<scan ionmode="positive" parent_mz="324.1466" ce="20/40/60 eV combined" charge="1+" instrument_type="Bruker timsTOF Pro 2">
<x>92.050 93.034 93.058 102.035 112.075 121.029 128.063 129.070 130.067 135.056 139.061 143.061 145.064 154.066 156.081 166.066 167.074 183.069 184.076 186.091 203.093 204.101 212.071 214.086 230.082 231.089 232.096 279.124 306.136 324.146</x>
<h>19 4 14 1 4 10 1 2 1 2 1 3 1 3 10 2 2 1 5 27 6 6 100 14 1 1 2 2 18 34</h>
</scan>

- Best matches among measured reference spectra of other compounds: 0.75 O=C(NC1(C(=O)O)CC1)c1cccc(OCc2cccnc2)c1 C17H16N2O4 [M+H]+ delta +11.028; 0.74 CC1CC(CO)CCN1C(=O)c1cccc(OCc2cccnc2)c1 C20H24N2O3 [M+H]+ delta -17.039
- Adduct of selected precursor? [M+H]+
- So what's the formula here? C17H17N5O2
- Which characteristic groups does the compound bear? amide; benzene ring; pyridine
- Structure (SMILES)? n1c(NC(=O)c2cccc(OCc3cccnc3)c2)nc(C)n1C
- Can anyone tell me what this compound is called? N-(1,5-dimethyl-1H-1,2,4-triazol-3-yl)-3-[(pyridin-3-yl)methoxy]benzamide
